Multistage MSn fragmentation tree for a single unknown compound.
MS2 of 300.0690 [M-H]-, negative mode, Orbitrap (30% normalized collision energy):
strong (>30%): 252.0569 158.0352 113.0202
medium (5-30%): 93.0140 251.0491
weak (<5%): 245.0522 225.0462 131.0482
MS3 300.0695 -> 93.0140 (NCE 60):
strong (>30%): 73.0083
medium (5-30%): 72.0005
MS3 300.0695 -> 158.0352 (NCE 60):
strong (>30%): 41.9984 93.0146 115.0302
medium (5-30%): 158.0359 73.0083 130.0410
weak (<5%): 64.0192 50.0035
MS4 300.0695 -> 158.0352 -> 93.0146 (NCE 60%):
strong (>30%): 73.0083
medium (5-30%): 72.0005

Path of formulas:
C14H8F2N5O- -(C8H6FN5O)-> C6H2F-
Elemental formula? C14H9F2N5O. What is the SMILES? O=C(Nc1ccc(-n2cnnn2)cc1)c1ccc(F)cc1F.
